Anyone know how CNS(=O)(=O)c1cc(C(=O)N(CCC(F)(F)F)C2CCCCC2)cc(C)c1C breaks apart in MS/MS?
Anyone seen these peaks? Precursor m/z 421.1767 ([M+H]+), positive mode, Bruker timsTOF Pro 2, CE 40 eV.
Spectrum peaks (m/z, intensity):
244.095 <100> = C12H13F3NO+; 216.100 <38> = C11H13F3N+; 131.050 <16>; 133.065 <14>; 339.098 <7> = C13H18F3N2O3S+; 105.070 <4> = C8H9+; 310.072 <4> = C12H15F3NO3S+; 83.086 <3> = C6H11+; 93.071 <3>; 246.106 <3>;
226.054 <3> = C10H12NO3S+; 103.055 <2>; 321.089 <2> = C13H16F3N2O2S+
CCS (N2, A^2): 197.1
